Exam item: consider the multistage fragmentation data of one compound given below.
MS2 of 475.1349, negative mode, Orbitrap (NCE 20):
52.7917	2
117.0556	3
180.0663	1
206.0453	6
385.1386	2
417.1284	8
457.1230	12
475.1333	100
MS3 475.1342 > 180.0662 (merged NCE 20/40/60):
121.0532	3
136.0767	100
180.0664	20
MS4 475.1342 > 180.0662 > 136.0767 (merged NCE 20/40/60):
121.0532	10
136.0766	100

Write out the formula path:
C22H23N2O10- -(C13H13NO7)-> C9H10NO3- -(CO2)-> C8H10NO-
1. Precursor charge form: [M-H]-
2. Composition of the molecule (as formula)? C22H24N2O10
3. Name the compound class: Tetracarboxylic acids and derivatives
4. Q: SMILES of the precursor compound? O=C(O)CN(CC(=O)O)c1ccccc1OCCOc1ccccc1N(CC(=O)O)CC(=O)O
5. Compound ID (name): BAPTA
